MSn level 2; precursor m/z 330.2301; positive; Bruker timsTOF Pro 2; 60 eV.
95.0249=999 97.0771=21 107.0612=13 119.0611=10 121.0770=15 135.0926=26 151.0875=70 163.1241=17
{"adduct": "[M+H]+", "formula": "C18H27N5O", "fragments": "151.0875 C8H11N2O+; 95.0249 C4H3N2O+", "groups": "amide; piperidine; imidazole; pyrazole", "smiles": "CCn1ccnc1C1CCCCN1C(=O)c1cnn(CC(C)C)c1"}
